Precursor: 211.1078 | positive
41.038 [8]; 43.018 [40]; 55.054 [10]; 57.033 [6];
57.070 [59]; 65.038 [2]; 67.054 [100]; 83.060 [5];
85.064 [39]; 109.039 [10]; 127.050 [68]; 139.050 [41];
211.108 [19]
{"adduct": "[M+H]+", "neutral_mass": "210.1004", "candidate_formulas": "C10H14N2O3 (+0.4 ppm), C8H16F2N2S (+1.4 ppm), C5H15ClN6O (+4.5 ppm)", "formula": "C10H14N2O3", "diagnostic_ions": "57.070 = butyl cation", "rdbe": "5", "smiles": "Cc1c(C(=O)O)cnn1C1CCOCC1", "name": "5-methyl-1-(oxan-4-yl)-1H-pyrazole-4-carboxylic acid", "instrument": "Orbitrap ID-X", "collision_energy": "30% (normalized)"}
